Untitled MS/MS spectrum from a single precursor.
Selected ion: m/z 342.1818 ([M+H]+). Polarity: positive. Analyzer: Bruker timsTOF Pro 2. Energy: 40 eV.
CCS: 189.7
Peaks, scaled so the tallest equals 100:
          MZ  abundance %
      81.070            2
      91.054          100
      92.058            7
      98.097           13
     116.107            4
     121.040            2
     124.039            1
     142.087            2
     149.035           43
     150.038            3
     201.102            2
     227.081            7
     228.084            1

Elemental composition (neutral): C19H23N3O3. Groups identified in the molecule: alcohol, urea, benzene ring, pyridine, pyrrolidine. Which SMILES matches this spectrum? CC(O)C1CCN(C(=O)Nc2ccnc(OCc3ccccc3)c2)C1. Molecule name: N-[2-(benzyloxy)pyridin-4-yl]-3-(1-hydroxyethyl)pyrrolidine-1-carboxamide.
